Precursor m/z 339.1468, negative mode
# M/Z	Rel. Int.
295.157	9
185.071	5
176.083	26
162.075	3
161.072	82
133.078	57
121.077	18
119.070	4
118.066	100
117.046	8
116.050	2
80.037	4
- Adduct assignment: [M-H]-
- What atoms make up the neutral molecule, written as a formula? C18H20N4O3
- Equivalents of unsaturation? 11
- 2D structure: c1(C(=O)O)cn[nH]c1C1CCCCN1C(=O)c1ccnc(C2CC2)c1
- Instrument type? Bruker timsTOF Pro 2
- CE: 40 eV
- Collision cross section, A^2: 178.7
